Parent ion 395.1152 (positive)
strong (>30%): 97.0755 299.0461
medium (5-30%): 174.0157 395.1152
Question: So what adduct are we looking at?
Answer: [M+H]+
Question: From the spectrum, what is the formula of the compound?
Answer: C18H17F3N4OS
Question: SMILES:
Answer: Cc1cc(C)n(C(CNC(=O)c2ccc(C(F)(F)F)nc2)c2ccsc2)n1
Question: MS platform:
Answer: Orbitrap ID-X
Question: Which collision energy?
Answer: NCE 20
